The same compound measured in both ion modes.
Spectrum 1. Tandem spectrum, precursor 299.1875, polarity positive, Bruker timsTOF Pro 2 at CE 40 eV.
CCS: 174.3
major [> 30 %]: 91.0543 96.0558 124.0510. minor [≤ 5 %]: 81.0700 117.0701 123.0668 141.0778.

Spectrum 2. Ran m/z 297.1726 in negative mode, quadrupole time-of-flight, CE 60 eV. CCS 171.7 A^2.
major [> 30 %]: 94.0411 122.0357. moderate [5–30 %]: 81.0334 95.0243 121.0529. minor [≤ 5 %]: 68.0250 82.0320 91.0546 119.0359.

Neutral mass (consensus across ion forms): 298.1802 from 299.1875 as [M+H]+, 298.1799 from 297.1726 as [M-H]-
Formula	C17H22N4O
Fragments	from the [M-H]- precursor, 122.0357 C5H4N3O-, 121.0529 C5H5N4-, 94.0411 C4H4N3-, 91.0546 C7H7-, 68.0250 C2H2N3-
Smiles	O=C(CCc1nnc[nH]1)NC1(Cc2ccccc2)CCCC1
